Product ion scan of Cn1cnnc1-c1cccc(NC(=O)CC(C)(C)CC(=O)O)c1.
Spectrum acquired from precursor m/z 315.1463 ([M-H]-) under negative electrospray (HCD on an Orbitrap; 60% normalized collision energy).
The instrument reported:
masses: [97.0652,117.0454,158.0591,171.0669,173.0825,271.1556]
heights: [11,5,11,8,100,11]
ion: ["C6H9O-",null,"C8H6N4-","C9H7N4-","C9H9N4-","C15H19N4O-"]
